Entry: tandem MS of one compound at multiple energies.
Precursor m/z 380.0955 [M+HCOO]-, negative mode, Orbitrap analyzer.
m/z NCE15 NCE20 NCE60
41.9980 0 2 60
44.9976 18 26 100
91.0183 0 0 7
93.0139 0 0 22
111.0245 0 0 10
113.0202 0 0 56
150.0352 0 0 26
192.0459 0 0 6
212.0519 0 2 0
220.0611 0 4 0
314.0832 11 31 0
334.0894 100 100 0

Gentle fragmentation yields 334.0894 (C17H14F2NO4-) as the main ion, while stronger fragmentation makes 44.9976 (CHO2-) the main ion.
Question: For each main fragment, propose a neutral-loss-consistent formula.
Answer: 334.0894 C17H14F2NO4-; 314.0832 C17H13FNO4-; 113.0202 C6H3F2-; 93.0139 C6H2F-; 44.9976 CHO2-; 41.9980 CNO-
Question: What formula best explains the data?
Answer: C17H15F2NO4
Question: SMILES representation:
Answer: CC(O)(CNC(=O)c1ccc(F)cc1F)c1ccc2c(c1)OCO2
